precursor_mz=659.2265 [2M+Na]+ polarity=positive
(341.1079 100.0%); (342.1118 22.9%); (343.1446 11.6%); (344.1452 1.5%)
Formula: C14H17F3N2O3
Instrument: Bruker timsTOF Pro 2
Collision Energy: 40 eV
Ccs: 243.0
